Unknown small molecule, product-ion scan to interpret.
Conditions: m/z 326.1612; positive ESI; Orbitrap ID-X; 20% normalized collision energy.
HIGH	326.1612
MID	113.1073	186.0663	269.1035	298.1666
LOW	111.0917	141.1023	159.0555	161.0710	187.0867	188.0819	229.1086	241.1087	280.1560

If [M+H]+ is correct, the neutral compound is 326.1612 - 1.0073 = 325.1539 Da.
16 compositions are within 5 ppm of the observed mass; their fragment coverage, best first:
C17H19N5O2 +0.1 ppm, 100%
C9H21ClFN9O -0.7 ppm, 94%
C12H20ClN9 +2.8 ppm, 67%
With C17H19N5O2, the peak at m/z 280.1560 becomes C16H18N5+; with C9H21ClFN9O it stays unassigned.
Fragment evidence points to C17H19N5O2; deviation +0.1 ppm, 11 rings plus double bonds.
Fragment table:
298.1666 C16H20N5O+, loss of carbon monoxide (CO)
269.1035 C14H13N4O2+, loss of C3H7N
186.0663 C10H8N3O+, loss of C7H12N2O
113.1073 C6H13N2+, loss of C11H7N3O2
111.0917 C6H11N2+, loss of C11H9N3O2
Name: 1-cyclopropyl-4-[5-methyl-2-(4H-1,2,4-triazol-4-yl)benzoyl]piperazin-2-one; Formula: C17H19N5O2; SMILES: C1CC1N1CCN(C(=O)c2cc(C)ccc2-n2cnnc2)CC1=O
